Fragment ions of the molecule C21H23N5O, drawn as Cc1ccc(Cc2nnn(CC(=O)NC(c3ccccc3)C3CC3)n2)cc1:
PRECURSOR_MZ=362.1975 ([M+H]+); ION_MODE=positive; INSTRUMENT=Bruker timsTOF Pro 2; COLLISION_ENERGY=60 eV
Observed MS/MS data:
[77.039,44] C6H5+
[79.054,38] C6H7+
[91.054,999] C7H7+
[103.054,65] C8H7+
[105.070,257] C8H9+
[115.055,92] C9H7+
[116.063,201] C9H8+
[128.062,41] C10H8+
[129.070,123] C10H9+
[131.086,262] C10H11+
Collision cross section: 194.7
